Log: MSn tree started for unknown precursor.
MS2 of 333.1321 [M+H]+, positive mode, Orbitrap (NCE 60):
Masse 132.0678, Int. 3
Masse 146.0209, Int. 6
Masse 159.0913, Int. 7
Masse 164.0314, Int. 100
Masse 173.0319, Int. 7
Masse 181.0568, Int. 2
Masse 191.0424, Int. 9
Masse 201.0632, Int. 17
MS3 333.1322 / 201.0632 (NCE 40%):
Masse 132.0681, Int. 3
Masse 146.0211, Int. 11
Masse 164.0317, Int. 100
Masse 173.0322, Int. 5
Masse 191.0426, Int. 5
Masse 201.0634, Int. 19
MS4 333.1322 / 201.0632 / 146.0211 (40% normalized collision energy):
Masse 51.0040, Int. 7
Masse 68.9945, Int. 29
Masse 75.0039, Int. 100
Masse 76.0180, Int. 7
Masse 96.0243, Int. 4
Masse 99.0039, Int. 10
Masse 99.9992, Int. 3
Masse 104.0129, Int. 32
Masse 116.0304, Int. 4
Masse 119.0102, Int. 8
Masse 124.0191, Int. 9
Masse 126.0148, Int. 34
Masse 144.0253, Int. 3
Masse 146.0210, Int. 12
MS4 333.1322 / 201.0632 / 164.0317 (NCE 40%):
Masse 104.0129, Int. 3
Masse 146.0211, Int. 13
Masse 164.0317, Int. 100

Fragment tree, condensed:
C17H16F3N4+, minus C8H8N2 gives C9H8F3N2+, minus C3H5N gives C6H3F3N+
C17H16F3N4+, minus C8H8N2 gives C9H8F3N2+, minus FH4N gives C9H4F2N+
1. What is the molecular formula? C17H15F3N4
2. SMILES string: Cc1nc2ccccc2n1C1CN(c2cc(C(F)(F)F)ccn2)C1
